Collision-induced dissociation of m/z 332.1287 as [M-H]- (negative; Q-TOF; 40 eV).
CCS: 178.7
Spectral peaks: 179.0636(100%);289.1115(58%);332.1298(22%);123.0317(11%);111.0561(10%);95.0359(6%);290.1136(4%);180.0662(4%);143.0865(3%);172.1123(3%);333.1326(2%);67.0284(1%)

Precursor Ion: C16H19ClN5O-
Fragments: 179.0636 C11H12Cl-; 143.0865 C11H11-; 123.0317 C4H3N4O-; 95.0359 C3H3N4-
Formula: C16H20ClN5O
Groups: amide; benzene ring; aryl chloride
Name: N-{[1-(3-chlorophenyl)cyclopentyl]methyl}-3-(2H-1,2,3,4-tetrazol-5-yl)propanamide
Smiles: O=C(CCc1nn[nH]n1)NCC1(c2cccc(Cl)c2)CCCC1
